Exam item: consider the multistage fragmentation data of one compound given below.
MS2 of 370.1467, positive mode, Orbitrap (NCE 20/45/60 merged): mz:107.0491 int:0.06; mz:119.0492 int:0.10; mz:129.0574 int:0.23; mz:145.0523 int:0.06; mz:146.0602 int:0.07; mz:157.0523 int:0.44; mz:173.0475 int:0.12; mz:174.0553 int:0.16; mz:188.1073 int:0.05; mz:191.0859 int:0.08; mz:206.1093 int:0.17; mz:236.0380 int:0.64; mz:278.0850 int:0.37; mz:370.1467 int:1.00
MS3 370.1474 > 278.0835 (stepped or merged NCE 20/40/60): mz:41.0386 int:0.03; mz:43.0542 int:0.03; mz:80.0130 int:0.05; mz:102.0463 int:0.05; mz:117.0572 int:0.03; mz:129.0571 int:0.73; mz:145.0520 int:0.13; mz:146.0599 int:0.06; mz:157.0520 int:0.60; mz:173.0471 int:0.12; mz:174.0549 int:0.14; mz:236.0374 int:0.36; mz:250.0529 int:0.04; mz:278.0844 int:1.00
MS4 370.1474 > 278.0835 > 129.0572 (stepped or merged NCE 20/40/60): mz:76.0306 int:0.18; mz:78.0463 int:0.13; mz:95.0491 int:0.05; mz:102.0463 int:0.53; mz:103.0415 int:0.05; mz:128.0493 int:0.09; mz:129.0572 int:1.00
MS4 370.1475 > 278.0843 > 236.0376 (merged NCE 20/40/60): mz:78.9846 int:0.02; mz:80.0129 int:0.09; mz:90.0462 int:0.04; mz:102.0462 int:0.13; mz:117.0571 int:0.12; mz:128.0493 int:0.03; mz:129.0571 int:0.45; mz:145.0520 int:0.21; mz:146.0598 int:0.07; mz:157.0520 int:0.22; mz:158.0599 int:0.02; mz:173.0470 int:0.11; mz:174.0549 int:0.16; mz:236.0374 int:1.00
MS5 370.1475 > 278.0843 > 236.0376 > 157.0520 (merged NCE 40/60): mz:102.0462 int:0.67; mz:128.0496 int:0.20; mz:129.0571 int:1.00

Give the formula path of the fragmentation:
C21H24NO3S+ -(C7H8)-> C14H16NO3S+ -(C3H6)-> C11H10NO3S+
Adduct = [M+H]+
Formula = C21H23NO3S
Class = Phenylpropanoids and polyketides / Stilbenes
Smiles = CCCN1CC(c2ccc(S(C)(=O)=O)cc2)=C(c2ccc(C)cc2)C1=O
Name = Imrecoxib
